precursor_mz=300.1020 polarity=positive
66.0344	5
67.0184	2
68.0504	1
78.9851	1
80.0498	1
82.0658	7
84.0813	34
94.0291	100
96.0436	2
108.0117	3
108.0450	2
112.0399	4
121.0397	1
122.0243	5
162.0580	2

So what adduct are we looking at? [M+H]+
Which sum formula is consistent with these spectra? C12H17N3O4S
Main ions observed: 122.0243 C6H4NO2+; 94.0291 C5H4NO+; 84.0813 C5H10N+; 82.0658 C5H8N+; 66.0344 C4H4N+
Any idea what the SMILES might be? c1ccnc(C(=O)NCC2CCN(S(C)(=O)=O)C2)c1O
Which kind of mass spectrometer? Bruker timsTOF Pro 2
Which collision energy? 60 eV
CCS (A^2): 159.6
